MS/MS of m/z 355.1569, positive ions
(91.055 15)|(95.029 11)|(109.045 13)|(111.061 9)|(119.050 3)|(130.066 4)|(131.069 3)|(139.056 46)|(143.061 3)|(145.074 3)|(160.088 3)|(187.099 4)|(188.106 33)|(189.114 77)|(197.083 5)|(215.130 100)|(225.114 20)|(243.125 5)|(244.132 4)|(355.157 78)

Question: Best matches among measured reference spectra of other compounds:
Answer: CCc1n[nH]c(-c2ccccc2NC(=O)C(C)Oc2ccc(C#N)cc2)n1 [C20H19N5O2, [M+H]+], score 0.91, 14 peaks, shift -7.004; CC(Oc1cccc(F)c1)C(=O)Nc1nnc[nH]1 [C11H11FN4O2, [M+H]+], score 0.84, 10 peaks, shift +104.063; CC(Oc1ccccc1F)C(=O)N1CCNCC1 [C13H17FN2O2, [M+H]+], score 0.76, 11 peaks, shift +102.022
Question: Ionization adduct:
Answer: [M+H]+
Question: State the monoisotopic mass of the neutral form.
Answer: 354.1492
Question: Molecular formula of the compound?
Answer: C19H19FN4O2
Question: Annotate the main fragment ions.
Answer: 139.056 C8H8FO+; 119.050 C8H7O+; 111.061 C7H8F+; 109.045 C7H6F+; 95.029 C6H4F+; 91.055 C7H7+
Question: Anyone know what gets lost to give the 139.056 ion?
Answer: C11H12N4O
Question: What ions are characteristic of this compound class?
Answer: 109.045 = fluorobenzyl
Question: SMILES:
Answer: CCc1nc(-c2ccccc2NC(=O)C(C)Oc2ccccc2F)n[nH]1
Question: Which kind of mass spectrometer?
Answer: Bruker timsTOF Pro 2
Question: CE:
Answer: stepped 20/40/60 eV
Question: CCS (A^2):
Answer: 182.5
